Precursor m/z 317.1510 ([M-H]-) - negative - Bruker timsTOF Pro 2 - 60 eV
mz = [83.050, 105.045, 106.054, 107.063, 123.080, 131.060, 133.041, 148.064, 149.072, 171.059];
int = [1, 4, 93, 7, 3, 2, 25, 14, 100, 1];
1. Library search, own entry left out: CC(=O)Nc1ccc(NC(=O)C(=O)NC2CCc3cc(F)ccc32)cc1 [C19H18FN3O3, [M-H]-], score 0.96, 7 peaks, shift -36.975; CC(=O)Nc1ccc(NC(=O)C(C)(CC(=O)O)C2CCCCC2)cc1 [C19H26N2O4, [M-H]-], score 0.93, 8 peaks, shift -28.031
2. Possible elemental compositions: C17H22N2O4 (+1.0 ppm), C12H25F3N2O2S (-1.9 ppm), C13H26F3O3P (+3.5 ppm), C15H27FN2S2 (-5.3 ppm); 33 CHNOPSFCl formulas within 10 ppm
3. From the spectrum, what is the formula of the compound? C17H22N2O4
4. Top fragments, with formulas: 149.072 C8H9N2O-; 133.041 C7H5N2O-; 106.054 C6H6N2-
5. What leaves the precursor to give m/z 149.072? C9H12O3
6. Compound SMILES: c1cc(NC(=O)CC2(C(=O)O)CCCCC2)ccc1NC(C)=O
